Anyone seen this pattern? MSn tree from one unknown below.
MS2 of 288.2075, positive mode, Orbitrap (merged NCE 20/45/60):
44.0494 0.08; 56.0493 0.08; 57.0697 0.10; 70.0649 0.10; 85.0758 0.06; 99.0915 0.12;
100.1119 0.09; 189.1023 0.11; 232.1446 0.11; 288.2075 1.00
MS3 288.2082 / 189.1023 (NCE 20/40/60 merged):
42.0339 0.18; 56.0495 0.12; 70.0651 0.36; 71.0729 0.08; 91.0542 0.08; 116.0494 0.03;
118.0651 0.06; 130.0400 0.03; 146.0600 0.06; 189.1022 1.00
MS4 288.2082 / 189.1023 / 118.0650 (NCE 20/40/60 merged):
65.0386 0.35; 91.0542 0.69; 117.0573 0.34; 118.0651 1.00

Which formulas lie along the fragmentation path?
C17H26N3O+, minus C6H13N gives C11H13N2O+, minus C3H5NO gives C8H8N+
Adduct:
[M+H]+
Based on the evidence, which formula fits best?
C17H25N3O
Please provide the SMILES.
CC(C)CN1CCN(CCOc2cccc(C#N)c2)CC1
